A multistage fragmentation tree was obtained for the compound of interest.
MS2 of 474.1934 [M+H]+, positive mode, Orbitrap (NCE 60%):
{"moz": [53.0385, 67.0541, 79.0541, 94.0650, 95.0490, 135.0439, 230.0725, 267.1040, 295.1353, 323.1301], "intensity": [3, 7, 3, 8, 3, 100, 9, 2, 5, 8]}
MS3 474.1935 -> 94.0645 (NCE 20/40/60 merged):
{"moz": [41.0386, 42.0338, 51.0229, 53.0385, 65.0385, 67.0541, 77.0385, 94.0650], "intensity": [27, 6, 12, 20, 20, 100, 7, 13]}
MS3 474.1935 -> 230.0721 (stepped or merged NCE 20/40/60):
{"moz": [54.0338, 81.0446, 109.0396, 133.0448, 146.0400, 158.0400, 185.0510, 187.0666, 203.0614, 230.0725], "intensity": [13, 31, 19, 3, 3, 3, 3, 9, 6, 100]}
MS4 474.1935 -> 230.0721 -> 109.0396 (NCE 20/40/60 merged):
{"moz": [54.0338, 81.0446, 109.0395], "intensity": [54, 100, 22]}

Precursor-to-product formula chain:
C26H25FN5O3+ -(C20H17FN4O3)-> C6H8N+
- What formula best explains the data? C26H24FN5O3
- Record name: N-[(2H-1,3-BENZODIOXOL-5-YL)METHYL]-1-[2-(4-FLUOROPHENYL)PYRAZOLO[1,5-A]PYRAZIN-4-YL]PIPERIDINE-3-CARBOXAMIDE
- Output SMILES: c1c(CNC(=O)C2CCCN(c3nccn4nc(-c5ccc(F)cc5)cc34)C2)ccc2c1OCO2
